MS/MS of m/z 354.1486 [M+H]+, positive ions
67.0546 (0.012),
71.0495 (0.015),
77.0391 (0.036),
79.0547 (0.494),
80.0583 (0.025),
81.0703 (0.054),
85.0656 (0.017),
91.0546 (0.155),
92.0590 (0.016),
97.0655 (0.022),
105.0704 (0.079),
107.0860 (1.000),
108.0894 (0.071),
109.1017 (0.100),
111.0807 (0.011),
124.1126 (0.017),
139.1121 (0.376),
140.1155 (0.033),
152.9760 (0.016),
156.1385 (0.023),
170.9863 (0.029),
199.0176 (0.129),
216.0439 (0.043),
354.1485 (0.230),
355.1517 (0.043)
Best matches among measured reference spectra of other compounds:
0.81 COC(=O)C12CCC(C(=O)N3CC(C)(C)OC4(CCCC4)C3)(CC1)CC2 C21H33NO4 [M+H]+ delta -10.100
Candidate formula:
C16H23N3O4S
Peak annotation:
139.1121 C9H15O+, 107.0860 C8H11+, 79.0547 C6H7+
Give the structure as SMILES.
CCOC(=O)Nc1scnc1C(=O)NC1C(C)C(OC)C12CCC2
Instrument:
Bruker timsTOF Pro 2
CE:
20 eV
CCS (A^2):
186.8
